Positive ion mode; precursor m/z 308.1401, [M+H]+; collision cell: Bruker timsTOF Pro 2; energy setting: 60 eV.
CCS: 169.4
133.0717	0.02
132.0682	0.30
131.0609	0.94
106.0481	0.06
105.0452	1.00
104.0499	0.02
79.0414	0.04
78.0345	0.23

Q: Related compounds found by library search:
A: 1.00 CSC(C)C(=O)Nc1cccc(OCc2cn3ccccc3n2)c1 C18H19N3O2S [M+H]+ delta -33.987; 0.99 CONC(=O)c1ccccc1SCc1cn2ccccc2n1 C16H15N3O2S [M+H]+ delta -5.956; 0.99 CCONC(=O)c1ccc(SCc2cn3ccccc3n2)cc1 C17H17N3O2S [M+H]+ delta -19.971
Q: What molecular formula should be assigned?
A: C18H17N3O2
Q: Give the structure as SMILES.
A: O=C(Nc1cccc(OCc2cn3ccccc3n2)c1)C1CC1
Q: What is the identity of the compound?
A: N-[3-({imidazo[1,2-a]pyridin-2-yl}methoxy)phenyl]cyclopropanecarboxamide
